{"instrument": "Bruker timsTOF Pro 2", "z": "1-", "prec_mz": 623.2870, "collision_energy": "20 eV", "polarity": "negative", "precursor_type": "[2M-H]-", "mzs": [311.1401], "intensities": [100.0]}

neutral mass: 312.1474
formula: C18H20N2O3
fragments: 311.1401 C18H19N2O3-
